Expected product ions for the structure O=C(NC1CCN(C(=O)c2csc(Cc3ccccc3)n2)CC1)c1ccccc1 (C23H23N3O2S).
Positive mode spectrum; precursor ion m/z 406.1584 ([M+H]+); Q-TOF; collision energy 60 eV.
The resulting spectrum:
over 30%	77.0387 91.0548 105.0339 134.0191 202.0324
5 to 30%	147.0267 173.0297 174.0373
Ion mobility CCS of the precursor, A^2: 194.2
